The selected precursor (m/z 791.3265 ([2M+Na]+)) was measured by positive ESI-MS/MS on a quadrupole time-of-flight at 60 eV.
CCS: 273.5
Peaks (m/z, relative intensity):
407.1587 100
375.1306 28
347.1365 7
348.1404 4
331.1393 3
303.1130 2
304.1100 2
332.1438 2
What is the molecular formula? C21H24N2O5. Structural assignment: COC1(CNC(=O)c2cccn(Cc3cccc(C)c3)c2=O)CC(C(=O)O)C1.
